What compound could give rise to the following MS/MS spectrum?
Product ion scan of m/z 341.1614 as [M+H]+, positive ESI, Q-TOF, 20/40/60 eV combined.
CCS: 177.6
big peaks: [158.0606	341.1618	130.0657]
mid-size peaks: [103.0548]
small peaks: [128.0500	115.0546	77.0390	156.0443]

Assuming [M+H]+, what neutral mass results? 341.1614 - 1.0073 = 340.1541 Da.
Formula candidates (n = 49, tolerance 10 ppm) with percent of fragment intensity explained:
C11H20N10OS -0.3 ppm, 99%
C15H21FN4O4 -1.6 ppm, 99%
C18H20N4O3 +1.7 ppm, 99%
C16H25N2O4P -3.1 ppm, 99%
C12H21N8O2P +4.7 ppm, 100%
Parsimony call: C18H20N4O3 (+1.7 ppm, RDBE 11) beats C12H21N8O2P, which covers the fragments equally but needs more heteroatom kinds.
Product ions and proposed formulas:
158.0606 C10H8NO+, loss of C8H13N3O2
130.0657 C9H8N+, loss of C9H13N3O3
128.0500 C9H6N+, loss of C9H15N3O3
Q: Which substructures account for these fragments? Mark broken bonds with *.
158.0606 *Cc1cc2ccccc2nc1O
130.0657 *c1cc2ccccc2nc1*
128.0500 *c1cc2ccccc2nc1*
Structure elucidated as Cc1noc(C2CCC(CNCc3cc4ccccc4nc3O)O2)n1; its formula is C18H20N4O3.
